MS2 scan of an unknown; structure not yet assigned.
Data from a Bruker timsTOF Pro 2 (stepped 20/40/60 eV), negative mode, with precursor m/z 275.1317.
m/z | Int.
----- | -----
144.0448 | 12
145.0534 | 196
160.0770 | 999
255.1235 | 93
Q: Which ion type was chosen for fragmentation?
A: [M-H]-
Q: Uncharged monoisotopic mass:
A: 276.1386
Q: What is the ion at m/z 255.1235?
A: C14H15N4O-
Q: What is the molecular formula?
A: C14H17FN4O
Q: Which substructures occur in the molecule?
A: amide, benzene ring, aryl fluoride
Q: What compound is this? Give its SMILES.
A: Cc1nc(CNC(=O)C(C)(C)c2ccccc2F)n[nH]1
